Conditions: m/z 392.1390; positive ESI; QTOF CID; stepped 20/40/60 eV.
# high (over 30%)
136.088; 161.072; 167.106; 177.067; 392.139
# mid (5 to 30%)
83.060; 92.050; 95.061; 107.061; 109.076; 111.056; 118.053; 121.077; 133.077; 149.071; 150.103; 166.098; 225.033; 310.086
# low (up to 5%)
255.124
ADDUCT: [M+H]+
NEUTRAL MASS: 391.1314
FORMULA: C17H21N5O4S
RDBE: 10
SMILES: Cn1cc(C2CN(S(=O)(=O)c3ccc4c(c3)n(C)c(=O)n4C)CCO2)cn1
